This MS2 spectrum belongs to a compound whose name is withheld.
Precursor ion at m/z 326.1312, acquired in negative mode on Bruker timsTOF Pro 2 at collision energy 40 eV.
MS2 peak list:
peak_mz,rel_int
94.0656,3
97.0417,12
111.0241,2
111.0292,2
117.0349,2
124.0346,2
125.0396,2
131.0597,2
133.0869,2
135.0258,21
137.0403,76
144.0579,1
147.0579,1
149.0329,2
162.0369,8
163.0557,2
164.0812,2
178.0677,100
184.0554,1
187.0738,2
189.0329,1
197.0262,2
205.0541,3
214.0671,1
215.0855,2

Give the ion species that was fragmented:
[M-H]-
How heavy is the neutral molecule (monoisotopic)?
327.1383
Identify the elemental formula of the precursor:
C18H17FN3O2-
Which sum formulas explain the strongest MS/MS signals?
205.0541 C11H8FNO2-; 178.0677 C10H9FNO-; 162.0369 C9H5FNO-; 137.0403 C8H6FO-; 135.0258 C8H4FO-
Interpret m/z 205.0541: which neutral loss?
C7H9N2
Neutral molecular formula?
C18H18FN3O2
RDB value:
11
Structure, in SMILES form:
C#CCCC1(CCC(=O)NC(C)c2cc3cc(F)ccc3o2)N=N1
